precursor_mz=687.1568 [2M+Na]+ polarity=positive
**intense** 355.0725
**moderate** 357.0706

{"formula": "C16H16N2O4S", "instrument": "Bruker timsTOF Pro 2", "collision_energy": "20/40/60 eV combined", "ccs": "242.3"}
